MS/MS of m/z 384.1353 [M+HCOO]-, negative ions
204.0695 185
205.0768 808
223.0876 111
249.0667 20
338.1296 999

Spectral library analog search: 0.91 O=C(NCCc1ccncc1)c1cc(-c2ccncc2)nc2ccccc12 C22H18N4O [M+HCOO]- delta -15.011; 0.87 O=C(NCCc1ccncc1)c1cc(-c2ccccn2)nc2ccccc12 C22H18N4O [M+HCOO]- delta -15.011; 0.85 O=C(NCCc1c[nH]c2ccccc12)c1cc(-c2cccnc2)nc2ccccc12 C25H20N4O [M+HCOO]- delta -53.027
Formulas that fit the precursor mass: C22H17N3O (-0.2 ppm), C8H20F3N5O6 (+1.6 ppm), C9H22ClN9OS (+4.3 ppm), C11H19F2N5O5 (+4.9 ppm); 25 CHNOPSFCl formulas within 5 ppm
Molecular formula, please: C22H17N3O
Proposed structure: Cc1cccc(NC(=O)c2cc(-c3ccncc3)nc3ccccc23)c1
Which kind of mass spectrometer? Orbitrap ID-X
Energy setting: merged NCE 20/30/60
